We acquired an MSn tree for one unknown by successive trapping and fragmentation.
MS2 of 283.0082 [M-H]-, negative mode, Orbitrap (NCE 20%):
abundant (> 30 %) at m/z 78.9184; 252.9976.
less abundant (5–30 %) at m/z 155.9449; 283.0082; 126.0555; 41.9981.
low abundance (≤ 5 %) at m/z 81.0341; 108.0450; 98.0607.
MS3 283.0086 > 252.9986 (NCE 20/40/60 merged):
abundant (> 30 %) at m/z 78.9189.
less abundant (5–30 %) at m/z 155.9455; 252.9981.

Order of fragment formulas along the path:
C11H12BrN2O2- -(CH2O)-> C10H10BrN2O-
Formula	C11H13BrN2O2
Smiles	c1nccc(C(=O)NC2(CCO)CC2)c1Br
